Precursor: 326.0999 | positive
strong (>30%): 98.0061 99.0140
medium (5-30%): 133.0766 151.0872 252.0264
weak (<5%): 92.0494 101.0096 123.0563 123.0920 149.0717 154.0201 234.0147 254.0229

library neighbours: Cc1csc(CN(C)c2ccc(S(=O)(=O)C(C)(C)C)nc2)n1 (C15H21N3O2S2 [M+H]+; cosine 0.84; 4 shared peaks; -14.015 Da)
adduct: [M+H]+
formula: C14H19N3O2S2
groups: sulfone, pyridine, thiazole
smiles: CN(Cc1nccs1)c1ccc(S(=O)(=O)C(C)(C)C)nc1
instrument: Bruker timsTOF Pro 2
collision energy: 40 eV
ccs: 175.1
